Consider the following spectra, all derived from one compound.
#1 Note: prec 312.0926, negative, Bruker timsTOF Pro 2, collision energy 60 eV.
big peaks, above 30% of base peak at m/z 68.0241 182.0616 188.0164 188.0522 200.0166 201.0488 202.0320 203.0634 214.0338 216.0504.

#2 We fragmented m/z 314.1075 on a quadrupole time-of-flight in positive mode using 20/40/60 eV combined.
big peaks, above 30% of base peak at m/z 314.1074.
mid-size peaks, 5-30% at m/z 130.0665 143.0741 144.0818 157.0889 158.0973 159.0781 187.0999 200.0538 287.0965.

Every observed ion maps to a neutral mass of 313.0999 from 312.0926 as [M-H]-, 313.1002 from 314.1075 as [M+H]+.
Formula	C15H15N5OS
Fragments	from the [M-H]- precursor, 214.0338 C12H8NOS-, 202.0320 C11H8NOS-, 201.0488 C11H9N2S-, 188.0164 C10H6NOS-, 68.0241 C2H2N3-
Smiles	O=C(Cn1cncn1)Nc1nc2c3c(ccc2s1)CCCC3
